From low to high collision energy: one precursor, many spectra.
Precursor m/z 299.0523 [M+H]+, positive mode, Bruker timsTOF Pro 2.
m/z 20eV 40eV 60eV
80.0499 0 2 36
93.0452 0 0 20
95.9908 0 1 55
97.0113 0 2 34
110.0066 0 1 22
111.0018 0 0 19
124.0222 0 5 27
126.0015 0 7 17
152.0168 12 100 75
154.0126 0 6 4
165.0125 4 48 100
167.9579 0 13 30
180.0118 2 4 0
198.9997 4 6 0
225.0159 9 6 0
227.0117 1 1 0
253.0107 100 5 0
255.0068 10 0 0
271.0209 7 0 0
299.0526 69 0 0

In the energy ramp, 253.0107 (C10H9N2O2S2+) starts as the base peak and 165.0125 (C7H5N2OS+) ends as it.
Elemental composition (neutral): C12H14N2O3S2. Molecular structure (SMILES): CCOC(=O)C(C)Sc1nc2ccsc2c(=O)n1C. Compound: ethyl 2-({3-methyl-4-oxo-3H,4H-thieno[3,2-d]pyrimidin-2-yl}sulfanyl)propanoate.
